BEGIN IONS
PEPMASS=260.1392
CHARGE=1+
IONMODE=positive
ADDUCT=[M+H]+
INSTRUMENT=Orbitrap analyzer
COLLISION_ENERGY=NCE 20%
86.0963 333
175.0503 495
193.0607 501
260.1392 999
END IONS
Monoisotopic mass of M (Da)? 259.1321
Formula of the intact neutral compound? C14H17N3O2
Precursor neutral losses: C5H11N (piperidine) to 175.0503
Detected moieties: amide, methoxy, benzene ring, piperidine, pyrazole
Tentative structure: COc1cccc2c(C(=O)N3CCCCC3)n[nH]c12
